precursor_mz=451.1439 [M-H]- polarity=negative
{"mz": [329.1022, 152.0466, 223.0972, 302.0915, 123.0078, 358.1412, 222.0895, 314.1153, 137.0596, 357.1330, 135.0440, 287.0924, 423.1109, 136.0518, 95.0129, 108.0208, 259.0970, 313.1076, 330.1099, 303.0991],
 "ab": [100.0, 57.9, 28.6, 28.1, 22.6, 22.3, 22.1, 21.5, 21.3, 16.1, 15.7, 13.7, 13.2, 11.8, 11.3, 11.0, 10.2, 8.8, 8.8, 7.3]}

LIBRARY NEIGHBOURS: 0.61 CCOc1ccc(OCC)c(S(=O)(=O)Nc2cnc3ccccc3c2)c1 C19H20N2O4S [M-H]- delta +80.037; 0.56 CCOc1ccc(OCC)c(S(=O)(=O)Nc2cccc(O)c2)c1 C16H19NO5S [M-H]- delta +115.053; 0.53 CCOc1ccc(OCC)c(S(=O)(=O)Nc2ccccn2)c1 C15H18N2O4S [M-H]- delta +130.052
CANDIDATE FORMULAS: C21H26FN2O6P (-0.2 ppm), C17H31F3O6S2 (-0.5 ppm), C23H24N4O4S (-1.4 ppm), C23H30ClO5P (-1.7 ppm); 138 CHNOPSFCl formulas within 5 ppm
FORMULA: C23H24N4O4S
FRAGMENTS: 423.1109 C21H19N4O4S-
SMILES: CCOc1ccc(S(=O)(=O)Nc2ccc(-c3cn4ccc(C)nc4n3)cc2)c(OCC)c1
INSTRUMENT: Orbitrap ID-X
COLLISION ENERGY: NCE 45
